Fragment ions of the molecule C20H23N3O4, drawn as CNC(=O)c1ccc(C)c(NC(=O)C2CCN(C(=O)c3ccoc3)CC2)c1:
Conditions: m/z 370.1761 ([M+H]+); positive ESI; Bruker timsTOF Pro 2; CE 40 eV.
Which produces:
94.066 -> I=3 "C6H8N+",
95.013 -> I=100 "C5H3O2+",
108.082 -> I=10 "C7H10N+",
112.076 -> I=3 "C6H10NO+",
124.040 -> I=4 "C6H6NO2+",
134.061 -> I=3 "C8H8NO+",
165.103 -> I=10 "C9H13N2O+",
176.071 -> I=7 "C10H10NO2+",
178.087 -> I=26 "C10H12NO2+",
200.106 -> I=2 "C13H14NO+",
206.081 -> I=5 "C11H12NO3+",
215.118 -> I=3 "C13H15N2O+",
228.066 -> I=8,
258.162 -> I=4 "C15H20N3O+",
321.123 -> I=5 "C19H17N2O3+",
339.134 -> I=45 "C19H19N2O4+"
CCS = 179.4
